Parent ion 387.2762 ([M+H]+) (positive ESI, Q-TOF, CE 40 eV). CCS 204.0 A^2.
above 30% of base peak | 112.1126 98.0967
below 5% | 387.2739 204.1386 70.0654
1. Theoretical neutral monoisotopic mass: 386.2682
2. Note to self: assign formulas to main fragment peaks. 112.1126 C7H14N+; 98.0967 C6H12N+; 70.0654 C4H8N+
3. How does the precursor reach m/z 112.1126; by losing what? C15H21N3O2
4. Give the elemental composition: C22H34N4O2
5. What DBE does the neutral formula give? 8
6. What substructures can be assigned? amide, tertiary amine, benzene ring, piperidine
7. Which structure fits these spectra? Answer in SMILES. Cc1ccc(NC(=O)CN2CCC(C)CC2)cc1NC(=O)CN1CCCCC1
